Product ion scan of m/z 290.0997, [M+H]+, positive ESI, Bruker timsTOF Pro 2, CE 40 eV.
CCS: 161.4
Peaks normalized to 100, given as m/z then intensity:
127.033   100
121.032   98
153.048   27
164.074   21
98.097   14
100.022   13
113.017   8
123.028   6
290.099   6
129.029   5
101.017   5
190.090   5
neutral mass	289.0919
precursor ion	C11H20N3O2S2+
fragments	153.048 C7H9N2S+; 127.033 C5H7N2S+; 121.032 C4H9O2S+
formula	C11H19N3O2S2
rdbe	4
groups	sulfone; tertiary amine; piperazine; thiazole
smiles	CS(=O)(=O)CCCN1CCN(c2nccs2)CC1
name	1-(3-methanesulfonylpropyl)-4-(1,3-thiazol-2-yl)piperazine
